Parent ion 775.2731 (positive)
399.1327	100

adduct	[2M+Na]+
neutral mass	376.1423
formula	C22H20N2O4
fragments	399.1327 C22H20N2NaO4+
instrument	Bruker timsTOF Pro 2
collision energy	20/40/60 eV combined
ccs	254.9
